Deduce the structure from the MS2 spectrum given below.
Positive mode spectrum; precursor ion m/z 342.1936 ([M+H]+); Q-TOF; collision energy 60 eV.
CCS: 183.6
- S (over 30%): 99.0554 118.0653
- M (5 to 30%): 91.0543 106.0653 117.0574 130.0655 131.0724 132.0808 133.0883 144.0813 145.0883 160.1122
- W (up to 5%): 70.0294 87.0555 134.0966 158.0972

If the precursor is [M+H]+, then M = 342.1936 - 1.0073 = 341.1863 Da.
My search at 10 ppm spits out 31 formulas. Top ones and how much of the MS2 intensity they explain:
C15H24FN5O3 0.0 ppm, 100%
C16H28N3O3P -1.5 ppm, 100%
C17H28ClN3O2 -2.0 ppm, 86%
C18H23N5O2 +3.4 ppm, 100%
C15H27N5O2S -6.5 ppm, 100%
Coverage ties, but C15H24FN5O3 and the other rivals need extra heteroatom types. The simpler C18H23N5O2 is right (+3.4 ppm; RDBE 10).
Explaining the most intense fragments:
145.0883 C10H11N+, loss of C8H13N4O2
144.0813 C10H10N+, loss of C8H14N4O2
132.0808 C9H10N+, loss of C9H14N4O2
131.0724 C9H9N+, loss of C9H15N4O2
130.0655 C9H8N+, loss of C9H16N4O2
118.0653 C8H8N+, loss of C10H16N4O2
106.0653 C7H8N+, loss of C11H16N4O2
99.0554 C4H7N2O+, loss of C14H17N3O
91.0543 C7H7+, loss of C11H17N5O2; benzyl/tropylium
Record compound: 1-[(3-cyclopropyl-1,2,4-oxadiazol-5-yl)methyl]-3-[2-(2-methyl-2,3-dihydro-1H-indol-1-yl)ethyl]urea [C18H23N5O2] CC1Cc2ccccc2N1CCNC(=O)NCc1nc(C2CC2)no1
